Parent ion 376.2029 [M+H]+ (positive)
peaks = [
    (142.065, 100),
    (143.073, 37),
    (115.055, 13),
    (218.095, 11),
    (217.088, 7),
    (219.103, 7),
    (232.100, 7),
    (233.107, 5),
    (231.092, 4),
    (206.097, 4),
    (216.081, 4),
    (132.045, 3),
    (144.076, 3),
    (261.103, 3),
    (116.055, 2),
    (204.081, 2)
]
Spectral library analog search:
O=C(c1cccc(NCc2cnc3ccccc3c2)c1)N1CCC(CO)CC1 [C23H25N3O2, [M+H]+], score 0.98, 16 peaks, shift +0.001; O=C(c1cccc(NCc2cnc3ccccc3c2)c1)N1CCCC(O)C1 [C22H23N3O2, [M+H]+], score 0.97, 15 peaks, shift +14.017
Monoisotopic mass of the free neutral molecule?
375.1947
Formula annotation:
C23H25N3O2
Moieties:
amide, alcohol, aniline nitrogen, benzene ring, pyridine, piperidine
Annotated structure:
C1(CO)CCCN(C(=O)c2cccc(NCc3cnc4ccccc4c3)c2)C1
Which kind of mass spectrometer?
Bruker timsTOF Pro 2
Collision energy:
60 eV
Collision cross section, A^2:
187.4
